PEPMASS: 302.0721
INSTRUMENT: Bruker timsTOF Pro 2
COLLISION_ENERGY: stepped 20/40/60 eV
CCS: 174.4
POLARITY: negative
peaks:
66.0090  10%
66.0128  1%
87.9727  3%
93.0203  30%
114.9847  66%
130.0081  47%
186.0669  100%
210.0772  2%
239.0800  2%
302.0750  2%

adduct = [M-H]-
neutral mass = 303.0790
precursor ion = C13H12N5O2S-
fragments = 130.0081 C3H4N3OS-; 66.0090 C2N3-
formula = C13H13N5O2S
rdbe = 10
groups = benzene ring
smiles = c1ccc(-c2noc(Cn3cnnc3S(C)=O)n2)cc1C
